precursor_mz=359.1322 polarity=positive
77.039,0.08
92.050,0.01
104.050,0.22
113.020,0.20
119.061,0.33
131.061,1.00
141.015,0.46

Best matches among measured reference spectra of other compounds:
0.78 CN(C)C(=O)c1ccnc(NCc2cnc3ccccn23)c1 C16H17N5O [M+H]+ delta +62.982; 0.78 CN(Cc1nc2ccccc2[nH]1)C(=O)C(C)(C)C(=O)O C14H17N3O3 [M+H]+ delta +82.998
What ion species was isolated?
[M+H]+
From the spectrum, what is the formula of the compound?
C18H16F2N4O2
Assign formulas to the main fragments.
141.015 C7H3F2O+; 119.061 C7H7N2+; 113.020 C6H3F2+
Candidate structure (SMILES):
CN(Cc1nc2ccccc2[nH]1)C(=O)CNC(=O)c1cc(F)cc(F)c1
Annotated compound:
N-[(1H-1,3-benzodiazol-2-yl)methyl]-2-[(3,5-difluorophenyl)formamido]-N-methylacetamide
Instrument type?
Bruker timsTOF Pro 2
Collision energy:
60 eV
CCS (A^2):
181.1
